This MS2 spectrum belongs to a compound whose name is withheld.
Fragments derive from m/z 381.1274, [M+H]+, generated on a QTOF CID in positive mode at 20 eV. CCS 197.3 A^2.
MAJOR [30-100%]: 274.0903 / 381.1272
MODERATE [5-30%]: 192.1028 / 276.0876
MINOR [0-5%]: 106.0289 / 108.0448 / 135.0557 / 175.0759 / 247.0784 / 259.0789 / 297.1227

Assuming [M+H]+, subtracting the adduct gives 381.1274 - 1.0073 = 380.1201 Da for the neutral.
Mass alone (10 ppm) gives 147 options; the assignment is C21H20N2O3S, error +1.7 ppm, RDBE 13.
Main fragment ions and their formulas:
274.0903 C15H16NO2S+, loss of C6H5NO
259.0789 C15H15O2S+, loss of C6H6N2O
192.1028 C11H14NO2+, loss of C10H7NOS
Final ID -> COc1cc2c(cc1OC)C(c1cccs1)N(C(=O)c1cccnc1)CC2 | C21H20N2O3S
